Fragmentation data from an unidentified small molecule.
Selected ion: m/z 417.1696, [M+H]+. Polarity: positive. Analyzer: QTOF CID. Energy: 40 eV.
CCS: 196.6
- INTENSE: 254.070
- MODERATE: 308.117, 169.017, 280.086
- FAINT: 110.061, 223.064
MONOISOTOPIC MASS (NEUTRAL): 416.1615. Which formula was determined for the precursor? C21H26ClN4O3+. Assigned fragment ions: 308.117 C15H19ClN3O2+; 254.070 C11H13ClN3O2+; 169.017 C7H6ClN2O+. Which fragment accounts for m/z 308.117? C15H19ClN3O2+. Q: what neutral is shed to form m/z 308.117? C6H7NO. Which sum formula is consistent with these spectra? C21H25ClN4O3. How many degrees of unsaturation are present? 11. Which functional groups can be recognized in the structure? amide, pyridine, piperidine, morpholine, aryl chloride. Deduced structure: Cc1ccnc(OC2CCN(c3ncc(C(=O)N4CCOCC4)cc3Cl)CC2)c1.
